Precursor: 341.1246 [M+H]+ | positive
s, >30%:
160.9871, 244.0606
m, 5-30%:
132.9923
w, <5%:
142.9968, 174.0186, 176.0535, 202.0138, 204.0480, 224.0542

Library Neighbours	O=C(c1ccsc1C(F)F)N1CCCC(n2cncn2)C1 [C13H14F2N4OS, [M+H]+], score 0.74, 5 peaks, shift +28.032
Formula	C15H18F2N4OS
Smiles	Cc1nc(C)n(CC2CCCN2C(=O)c2ccsc2C(F)F)n1
Name	1-{[(2S)-1-[2-(difluoromethyl)thiophene-3-carbonyl]pyrrolidin-2-yl]methyl}-3,5-dimethyl-1H-1,2,4-triazole
Instrument	Bruker timsTOF Pro 2
Collision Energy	40 eV
Ccs	170.9
